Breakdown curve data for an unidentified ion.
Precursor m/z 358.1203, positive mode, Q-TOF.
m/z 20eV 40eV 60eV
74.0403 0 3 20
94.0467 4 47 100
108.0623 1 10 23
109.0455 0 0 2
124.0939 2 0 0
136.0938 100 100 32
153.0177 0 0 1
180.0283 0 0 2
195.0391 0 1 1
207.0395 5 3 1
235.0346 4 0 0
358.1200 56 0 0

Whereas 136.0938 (C6H12F2N+) is the most intense fragment under gentle conditions, 94.0467 (C3H6F2N+) prevails under harsh ones.
{"adduct": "[M+H]+", "fragments": "136.0938 C6H12F2N+, 108.0623 C4H8F2N+, 94.0467 C3H6F2N+, 74.0403 C3H5FN+", "formula": "C16H18F3N3OS", "smiles": "CCCN(CC(=O)Nc1nc(-c2ccc(F)cc2)cs1)CC(F)F"}
